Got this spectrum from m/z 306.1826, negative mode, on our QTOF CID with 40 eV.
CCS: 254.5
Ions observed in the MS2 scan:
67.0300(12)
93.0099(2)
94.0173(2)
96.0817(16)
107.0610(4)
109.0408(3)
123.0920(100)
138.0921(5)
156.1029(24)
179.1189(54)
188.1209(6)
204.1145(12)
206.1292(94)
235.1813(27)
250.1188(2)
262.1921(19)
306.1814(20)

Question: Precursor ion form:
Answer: [M-H]-
Question: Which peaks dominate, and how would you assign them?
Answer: 262.1921 C15H24N3O-, 206.1292 C11H16N3O-, 179.1189 C10H15N2O-, 156.1029 C8H14NO2-, 123.0920 C7H11N2-
Question: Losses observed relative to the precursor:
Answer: CO2 (carbon dioxide) to 262.1921
Question: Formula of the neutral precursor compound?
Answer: C16H25N3O3
Question: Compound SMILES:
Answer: n1(C(C)(C)C)cc(C(=O)N2CCCCC2CCC(=O)O)cn1
Question: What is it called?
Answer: 3-[1-(1-tert-butyl-1H-pyrazole-4-carbonyl)piperidin-2-yl]propanoic acid
